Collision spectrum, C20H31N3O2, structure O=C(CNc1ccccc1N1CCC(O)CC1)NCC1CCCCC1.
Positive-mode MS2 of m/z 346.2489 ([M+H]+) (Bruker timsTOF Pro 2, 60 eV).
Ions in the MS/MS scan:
133.0766 (100), 119.0608 (64), 161.1078 (33), 146.0845 (26), 145.0772 (21), 120.0684 (20), 187.1239 (19), 173.1080 (18), 131.0614 (17), 147.0919 (17), 92.0500 (14), 171.0924 (13)
CCS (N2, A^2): 189.6
